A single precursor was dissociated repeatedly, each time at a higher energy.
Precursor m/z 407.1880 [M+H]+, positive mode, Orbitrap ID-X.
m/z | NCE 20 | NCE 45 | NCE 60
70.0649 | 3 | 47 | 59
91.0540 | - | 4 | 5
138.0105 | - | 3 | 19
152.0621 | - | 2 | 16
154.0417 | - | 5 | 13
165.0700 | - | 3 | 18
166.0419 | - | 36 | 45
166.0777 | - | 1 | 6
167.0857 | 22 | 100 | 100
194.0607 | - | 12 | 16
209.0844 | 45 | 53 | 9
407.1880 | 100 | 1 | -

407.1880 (C25H28ClN2O+) dominates at low energy and 167.0857 (C13H11+) at high energy.
Fragment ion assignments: 209.0844 C11H14ClN2+; 167.0857 C13H11+; 166.0419 C9H9ClN+; 165.0700 C13H9+; 154.0417 C8H9ClN+; 138.0105 C7H5ClN+; 70.0649 C4H8N+. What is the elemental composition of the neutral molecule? C25H27ClN2O. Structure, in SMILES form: OC(CN1CCN(c2cccc(Cl)c2)CC1)C(c1ccccc1)c1ccccc1.
